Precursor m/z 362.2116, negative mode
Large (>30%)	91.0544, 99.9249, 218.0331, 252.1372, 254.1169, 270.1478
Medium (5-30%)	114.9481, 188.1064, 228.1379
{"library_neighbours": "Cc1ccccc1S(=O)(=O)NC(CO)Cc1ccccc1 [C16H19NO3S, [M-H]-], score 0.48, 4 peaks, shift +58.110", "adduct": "[M-H]-", "formula": "C24H29NO2", "smiles": "CC1(C)CC(=O)C2=C(C1)NC1=C(C(=O)CC(C)(C)C1)C2Cc1ccccc1", "instrument": "Orbitrap ID-X", "collision_energy": "NCE 60%"}
